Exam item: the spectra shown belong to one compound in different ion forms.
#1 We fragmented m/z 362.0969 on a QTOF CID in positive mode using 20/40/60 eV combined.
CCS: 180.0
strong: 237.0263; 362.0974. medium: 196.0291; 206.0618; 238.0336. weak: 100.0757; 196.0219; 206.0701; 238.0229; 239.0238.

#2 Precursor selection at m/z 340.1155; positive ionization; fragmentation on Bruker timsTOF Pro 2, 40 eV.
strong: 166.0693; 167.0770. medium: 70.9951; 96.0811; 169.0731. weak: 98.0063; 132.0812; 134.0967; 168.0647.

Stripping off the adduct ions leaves 339.1077 from 362.0969 as [M+Na]+, 339.1082 from 340.1155 as [M+H]+.
Predicted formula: C15H21N3O2S2. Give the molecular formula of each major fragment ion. from the [M+Na]+ precursor, 238.0336 C9H13NNaOS2+; 237.0263 C9H12NNaOS2+. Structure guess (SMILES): O=S(Cc1csc(C2CCCC2)n1)Cc1nc(C(C)C)no1.
